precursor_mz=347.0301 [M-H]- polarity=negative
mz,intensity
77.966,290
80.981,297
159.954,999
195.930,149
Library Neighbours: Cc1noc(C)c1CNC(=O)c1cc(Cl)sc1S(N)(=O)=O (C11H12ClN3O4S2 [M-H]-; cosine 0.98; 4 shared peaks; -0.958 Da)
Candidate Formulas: C19H6F6 (0.0 ppm), C13H17ClN2O3S2 (+1.3 ppm), C9H16ClF2N4O2PS (-4.1 ppm), C12H12ClF2N4O2P (+5.5 ppm), C9H14ClF5O6 (-7.3 ppm); 139 CHNOPSFCl formulas within 10 ppm
Formula: C13H17ClN2O3S2
Precursor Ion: C13H16ClN2O3S2-
Fragments: 195.930 C4H3ClNO2S2-; 159.954 C4H2NO2S2-; 80.981 C4HS-; 77.966 NO2S-
Smiles: NS(=O)(=O)c1sc(Cl)cc1C(=O)NCCC1=CCCCC1
Instrument: Bruker timsTOF Pro 2
Collision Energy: 40 eV
Ccs: 174.9
